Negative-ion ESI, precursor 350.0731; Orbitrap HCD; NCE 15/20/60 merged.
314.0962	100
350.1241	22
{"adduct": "[M+Cl]-", "formula": "C16H17N3O2S", "fragments": "314.0962 C16H16N3O2S-", "smiles": "N(C(=O)c1cccnc1SC)c1ccc(CC(=O)NC)cc1"}
